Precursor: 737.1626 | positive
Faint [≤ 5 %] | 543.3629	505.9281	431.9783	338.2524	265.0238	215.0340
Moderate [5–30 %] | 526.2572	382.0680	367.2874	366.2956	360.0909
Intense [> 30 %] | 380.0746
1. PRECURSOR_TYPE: [2M+Na]+
2. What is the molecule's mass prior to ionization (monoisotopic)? 357.0856
3. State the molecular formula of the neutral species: C16H15ClF3N3O
4. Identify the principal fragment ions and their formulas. 380.0746 C16H15ClF3N3NaO+
5. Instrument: Bruker timsTOF Pro 2
6. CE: 20 eV
7. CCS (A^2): 264.0
